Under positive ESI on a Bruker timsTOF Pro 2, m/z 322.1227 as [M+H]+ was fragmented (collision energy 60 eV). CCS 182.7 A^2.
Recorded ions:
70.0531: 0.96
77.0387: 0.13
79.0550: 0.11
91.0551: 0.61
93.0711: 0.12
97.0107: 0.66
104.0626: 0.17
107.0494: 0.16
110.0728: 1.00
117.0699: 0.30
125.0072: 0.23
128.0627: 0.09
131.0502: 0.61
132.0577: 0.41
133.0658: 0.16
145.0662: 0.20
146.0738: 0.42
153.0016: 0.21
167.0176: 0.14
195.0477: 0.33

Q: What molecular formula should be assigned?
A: C15H19N3O3S
Q: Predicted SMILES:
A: Cc1n[nH]c(C)c1NS(=O)(=O)c1ccc2c(c1)CC(C)(C)O2
Q: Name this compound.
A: N-(3,5-dimethyl-1H-pyrazol-4-yl)-2,2-dimethyl-2,3-dihydro-1-benzofuran-5-sulfonamide
